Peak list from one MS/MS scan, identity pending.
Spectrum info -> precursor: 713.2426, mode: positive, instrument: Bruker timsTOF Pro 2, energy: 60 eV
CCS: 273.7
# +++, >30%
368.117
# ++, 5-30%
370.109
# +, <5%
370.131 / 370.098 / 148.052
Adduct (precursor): [2M+Na]+. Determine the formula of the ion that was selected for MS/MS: C32H38N10NaO4S2+. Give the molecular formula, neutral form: C16H19N5O2S. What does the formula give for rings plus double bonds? 10. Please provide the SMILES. C1(c2nc(C(=O)N3CCN(c4nccc(OC)n4)CC3)cs2)CC1.
